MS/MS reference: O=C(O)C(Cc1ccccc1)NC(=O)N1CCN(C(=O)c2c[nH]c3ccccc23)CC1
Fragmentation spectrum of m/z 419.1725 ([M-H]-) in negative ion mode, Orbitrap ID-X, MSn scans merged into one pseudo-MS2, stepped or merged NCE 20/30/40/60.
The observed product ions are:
**tall [30-100%]** 228.113 [C13H14N3O-]
**medium [5-30%]** 41.998 [CNO-]; 91.055 [C7H7-]; 103.055 [C8H7-]; 116.050 [C8H6N-]; 147.045 [C9H7O2-]; 190.050 [C10H8NO3-]
**short [0-5%]** 143.037
